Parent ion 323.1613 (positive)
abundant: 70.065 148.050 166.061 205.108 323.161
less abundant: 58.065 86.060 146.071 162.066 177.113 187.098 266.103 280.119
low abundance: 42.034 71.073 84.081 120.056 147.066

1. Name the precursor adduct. [M+H]+
2. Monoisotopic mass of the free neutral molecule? 322.1542
3. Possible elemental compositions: C17H18N6O (-0.6 ppm), C15H28FO2PS (+2.7 ppm), C14H27FN2OS2 (-2.7 ppm); 20 CHNOPSFCl formulas within 5 ppm
4. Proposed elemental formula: C17H18N6O
5. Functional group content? tertiary amine, benzene ring, piperazine, pyrimidine
6. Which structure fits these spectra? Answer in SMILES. c1ccccc1-c1noc(-c2cncnc2N2CCN(C)CC2)n1
7. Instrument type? Orbitrap ID-X
8. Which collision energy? NCE 30%
